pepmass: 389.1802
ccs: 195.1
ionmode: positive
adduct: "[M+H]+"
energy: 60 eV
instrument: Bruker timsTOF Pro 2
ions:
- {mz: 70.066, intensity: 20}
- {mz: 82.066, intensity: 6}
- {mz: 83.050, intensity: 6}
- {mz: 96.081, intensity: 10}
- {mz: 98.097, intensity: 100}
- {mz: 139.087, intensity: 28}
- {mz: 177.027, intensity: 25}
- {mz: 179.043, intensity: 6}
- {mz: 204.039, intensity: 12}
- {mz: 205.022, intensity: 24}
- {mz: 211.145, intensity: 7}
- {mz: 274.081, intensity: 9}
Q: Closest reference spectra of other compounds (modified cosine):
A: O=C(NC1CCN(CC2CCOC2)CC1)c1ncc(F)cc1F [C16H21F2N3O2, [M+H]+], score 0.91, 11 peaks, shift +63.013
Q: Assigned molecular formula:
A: C17H23F3N4O3
Q: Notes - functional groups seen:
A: amide; tertiary amine; piperidine; trifluoromethyl
Q: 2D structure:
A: O=C(NC1CCN(CC2CCOC2)CC1)c1ccc(OCC(F)(F)F)nn1
Q: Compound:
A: N-{1-[(oxolan-3-yl)methyl]piperidin-4-yl}-6-(2,2,2-trifluoroethoxy)pyridazine-3-carboxamide
